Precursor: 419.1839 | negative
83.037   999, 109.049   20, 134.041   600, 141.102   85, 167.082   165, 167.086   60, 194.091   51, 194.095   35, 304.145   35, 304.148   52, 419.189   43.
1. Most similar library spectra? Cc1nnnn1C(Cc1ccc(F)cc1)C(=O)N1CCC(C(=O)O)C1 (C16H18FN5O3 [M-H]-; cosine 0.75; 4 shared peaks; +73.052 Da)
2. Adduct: [M+HCOO]-
3. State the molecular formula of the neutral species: C18H23FN6O2
4. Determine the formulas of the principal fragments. 167.082 C8H11N2O2-, 141.102 C7H13N2O-, 134.041 C8H5FN-, 83.037 C2H3N4-
5. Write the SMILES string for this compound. Cc1nnnn1C(Cc1ccc(F)cc1)C(=O)N1CCC(CC(N)=O)CC1
6. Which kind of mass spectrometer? Bruker timsTOF Pro 2
7. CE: 20/40/60 eV combined
8. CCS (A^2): 193.2
